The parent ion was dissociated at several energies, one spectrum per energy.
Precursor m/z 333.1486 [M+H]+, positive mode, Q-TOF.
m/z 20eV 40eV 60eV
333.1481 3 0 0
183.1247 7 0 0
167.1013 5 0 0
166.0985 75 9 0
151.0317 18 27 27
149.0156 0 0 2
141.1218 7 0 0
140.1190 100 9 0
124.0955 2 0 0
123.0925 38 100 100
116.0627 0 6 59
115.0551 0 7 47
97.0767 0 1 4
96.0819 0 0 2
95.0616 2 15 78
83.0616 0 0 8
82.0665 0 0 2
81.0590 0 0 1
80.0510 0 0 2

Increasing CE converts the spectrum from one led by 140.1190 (C7H14N3+) to one led by 123.0925 (C7H11N2+).
Q: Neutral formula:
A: C17H21ClN4O
Q: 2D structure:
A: Cc1cc(CC(C)NC(=O)NC2CCc3c(Cl)cccc32)n[nH]1
